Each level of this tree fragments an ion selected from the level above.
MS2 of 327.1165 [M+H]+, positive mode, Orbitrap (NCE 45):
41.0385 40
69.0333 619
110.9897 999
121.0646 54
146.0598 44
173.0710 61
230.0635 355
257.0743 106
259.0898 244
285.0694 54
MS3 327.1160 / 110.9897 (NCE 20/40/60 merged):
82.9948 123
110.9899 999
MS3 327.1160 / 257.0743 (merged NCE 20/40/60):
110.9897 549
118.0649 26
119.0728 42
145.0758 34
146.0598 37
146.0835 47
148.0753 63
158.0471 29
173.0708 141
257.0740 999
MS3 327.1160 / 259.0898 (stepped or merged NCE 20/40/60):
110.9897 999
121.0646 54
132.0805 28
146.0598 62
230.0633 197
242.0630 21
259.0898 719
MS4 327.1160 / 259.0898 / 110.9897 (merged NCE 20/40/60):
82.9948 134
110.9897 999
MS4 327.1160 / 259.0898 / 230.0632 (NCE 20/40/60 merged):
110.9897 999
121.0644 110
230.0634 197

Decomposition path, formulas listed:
C18H19N2O2S+, minus C13H16N2O gives C5H3OS+
C18H19N2O2S+, minus C4H6O gives C14H13N2OS+
C18H19N2O2S+, minus C4H4O gives C14H15N2OS+, minus C9H12N2 gives C5H3OS+
C18H19N2O2S+, minus C4H4O gives C14H15N2OS+, minus CH3N gives C13H12NOS+
1. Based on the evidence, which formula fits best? C18H18N2O2S
2. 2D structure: O=C(Nc1ccc2c(c1)CN(C(=O)C1CC1)CC2)c1cccs1
